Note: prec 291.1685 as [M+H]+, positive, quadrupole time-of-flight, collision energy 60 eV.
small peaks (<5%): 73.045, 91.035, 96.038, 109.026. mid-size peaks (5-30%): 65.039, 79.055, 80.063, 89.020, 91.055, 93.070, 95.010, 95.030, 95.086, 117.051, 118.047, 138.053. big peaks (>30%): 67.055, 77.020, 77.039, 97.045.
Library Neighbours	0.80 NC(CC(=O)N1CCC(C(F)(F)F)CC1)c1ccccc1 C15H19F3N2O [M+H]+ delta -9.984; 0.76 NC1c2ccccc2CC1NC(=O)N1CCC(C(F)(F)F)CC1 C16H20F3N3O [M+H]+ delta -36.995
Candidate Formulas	C14H21F3N2O (+2.2 ppm), C17H20F2N2 (+6.1 ppm), C16H22N2O3 (-6.3 ppm), C14H27ClN2S (+9.9 ppm); 15 CHNOPSFCl formulas within 10 ppm
Formula	C14H21F3N2O
Fragments	118.047 C5H6F2N+, 97.045 C6H6F+, 77.039 C6H5+, 77.020 C3H3F2+, 67.055 C5H7+
Smiles	O=C(NC(C1CC1)C1CC1)N1CCC(C(F)(F)F)CC1
